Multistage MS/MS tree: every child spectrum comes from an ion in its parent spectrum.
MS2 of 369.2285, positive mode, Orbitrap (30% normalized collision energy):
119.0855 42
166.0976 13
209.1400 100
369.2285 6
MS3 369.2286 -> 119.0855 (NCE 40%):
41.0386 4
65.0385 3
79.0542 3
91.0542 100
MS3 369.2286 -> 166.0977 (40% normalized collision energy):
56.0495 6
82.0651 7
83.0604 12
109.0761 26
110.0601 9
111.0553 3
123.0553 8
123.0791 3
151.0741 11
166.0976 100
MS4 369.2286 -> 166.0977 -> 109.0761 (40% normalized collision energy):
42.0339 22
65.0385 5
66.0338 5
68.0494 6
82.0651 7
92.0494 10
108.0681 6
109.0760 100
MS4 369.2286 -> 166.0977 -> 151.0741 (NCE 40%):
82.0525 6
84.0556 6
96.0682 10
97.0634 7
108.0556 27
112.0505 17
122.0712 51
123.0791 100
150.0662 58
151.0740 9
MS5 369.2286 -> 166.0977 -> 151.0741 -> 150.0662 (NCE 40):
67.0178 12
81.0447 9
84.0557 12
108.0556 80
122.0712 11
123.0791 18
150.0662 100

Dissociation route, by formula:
C21H29N4O2+ -(C12H18N4O2)-> C9H11+
C21H29N4O2+ -(C13H17NO)-> C8H12N3O+ -(C2H3NO)-> C6H9N2+
C21H29N4O2+ -(C13H17NO)-> C8H12N3O+ -(CH3)-> C7H9N3O+ -(H)-> C7H8N3O+
Question: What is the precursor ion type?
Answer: [M+H]+
Question: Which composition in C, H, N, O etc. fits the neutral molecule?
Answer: C21H28N4O2
Question: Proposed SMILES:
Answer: c1ccc(C(C)(C)CC(=O)N2CCN(c3nc(C)cc(OC)n3)CC2)cc1
